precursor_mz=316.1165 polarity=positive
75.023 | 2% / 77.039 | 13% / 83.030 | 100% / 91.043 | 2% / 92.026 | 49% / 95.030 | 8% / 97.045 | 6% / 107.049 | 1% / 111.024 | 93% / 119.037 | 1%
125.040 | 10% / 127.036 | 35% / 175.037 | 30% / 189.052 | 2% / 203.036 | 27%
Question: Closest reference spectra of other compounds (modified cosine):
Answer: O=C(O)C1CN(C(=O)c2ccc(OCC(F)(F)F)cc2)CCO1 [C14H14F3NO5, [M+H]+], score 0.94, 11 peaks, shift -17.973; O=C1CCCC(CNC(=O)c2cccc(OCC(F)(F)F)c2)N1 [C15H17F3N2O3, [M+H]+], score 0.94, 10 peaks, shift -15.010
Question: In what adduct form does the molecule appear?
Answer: [M+H]+
Question: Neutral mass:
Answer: 315.1082
Question: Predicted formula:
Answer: C15H16F3NO3
Question: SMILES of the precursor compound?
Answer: O=C(c1cccc(OCC(F)(F)F)c1)N1CC2(CCOC2)C1
Question: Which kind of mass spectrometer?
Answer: Bruker timsTOF Pro 2
Question: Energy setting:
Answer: 60 eV
Question: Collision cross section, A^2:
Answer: 173.1
